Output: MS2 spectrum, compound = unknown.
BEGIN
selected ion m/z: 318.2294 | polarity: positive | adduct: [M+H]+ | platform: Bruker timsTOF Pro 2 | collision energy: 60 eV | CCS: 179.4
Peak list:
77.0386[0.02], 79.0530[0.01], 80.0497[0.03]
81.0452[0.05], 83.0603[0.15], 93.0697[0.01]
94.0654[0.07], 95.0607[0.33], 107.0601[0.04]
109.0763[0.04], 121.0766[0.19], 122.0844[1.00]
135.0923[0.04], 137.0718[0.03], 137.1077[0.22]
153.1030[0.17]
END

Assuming [M+H]+, subtracting the adduct gives 318.2294 - 1.0073 = 317.2221 Da for the neutral.
Formula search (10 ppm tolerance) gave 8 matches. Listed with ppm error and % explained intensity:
C17H27N5O +1.8 ppm, 100%
C14H28FN5O2 -1.8 ppm, 86%
C15H32N3O2P -3.4 ppm, 86%
C12H27F4N5 +5.9 ppm, 42%
C14H31N5OS -8.9 ppm, 86%
Formula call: C17H27N5O | +1.8 ppm | RDBE 7
Sub-formulas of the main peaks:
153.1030 C8H13N2O+, loss of C9H15N3
137.1077 C8H13N2+, loss of C9H15N3O
122.0844 C7H10N2+, loss of C10H18N3O
121.0766 C7H9N2+, loss of C10H19N3O
95.0607 C5H7N2+, loss of C12H21N3O
94.0654 C6H8N+, loss of C11H20N4O
83.0603 C4H7N2+, loss of C13H21N3O
Fragment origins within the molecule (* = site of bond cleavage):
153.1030 *C1CCOC1c1ccnn1C
137.1077 *Cc1c[nH]nc1C(C)(C)C
122.0844 *c1c[nH]nc1C(C)(C)C
121.0766 *c1c[nH]nc1C(C)(C)C
Compound: [(3-tert-butyl-1H-pyrazol-4-yl)methyl]({[(2R,3S)-2-(1-methyl-1H-pyrazol-5-yl)oxolan-3-yl]methyl})amine. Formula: C17H27N5O. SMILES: Cn1nccc1C1OCCC1CNCc1c[nH]nc1C(C)(C)C.
